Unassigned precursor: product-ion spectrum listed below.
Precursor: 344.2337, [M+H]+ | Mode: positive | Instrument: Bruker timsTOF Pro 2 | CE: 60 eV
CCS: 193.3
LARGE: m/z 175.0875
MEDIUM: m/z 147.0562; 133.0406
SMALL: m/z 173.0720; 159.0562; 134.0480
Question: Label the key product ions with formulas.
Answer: 175.0875 C10H11N2O+, 147.0562 C8H7N2O+, 133.0406 C7H5N2O+
Question: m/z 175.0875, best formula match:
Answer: C10H11N2O+
Question: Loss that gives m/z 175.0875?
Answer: C10H19NO
Question: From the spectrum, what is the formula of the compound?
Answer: C20H29N3O2
Question: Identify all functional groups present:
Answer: alcohol, urea, pyridine, piperidine
Question: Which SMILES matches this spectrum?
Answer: O=C(Nc1cnc2c(c1)CCCC2)N1CCC(O)C(C2CCCC2)C1
